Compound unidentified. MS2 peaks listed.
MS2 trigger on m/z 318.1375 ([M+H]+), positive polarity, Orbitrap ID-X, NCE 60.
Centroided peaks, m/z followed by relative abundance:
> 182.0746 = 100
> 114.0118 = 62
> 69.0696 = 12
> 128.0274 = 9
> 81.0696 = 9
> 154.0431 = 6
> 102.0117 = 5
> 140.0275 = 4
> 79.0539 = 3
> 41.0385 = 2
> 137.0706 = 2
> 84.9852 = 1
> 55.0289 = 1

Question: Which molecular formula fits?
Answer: C15H19N5OS
Question: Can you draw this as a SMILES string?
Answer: n1ncsc1N1CCC(COc2ccc(C3CC3)nn2)CC1
